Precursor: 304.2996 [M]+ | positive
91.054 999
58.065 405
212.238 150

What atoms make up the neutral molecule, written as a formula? C21H38N+
Give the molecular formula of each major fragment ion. 212.238 C14H30N+; 91.054 C7H7+; 58.065 C3H8N+
Molecule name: Benzododecinium
2D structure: CCCCCCCCCCCC[N+](C)(C)Cc1ccccc1
Instrument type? Orbitrap ID-X
Which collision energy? 45% (normalized)
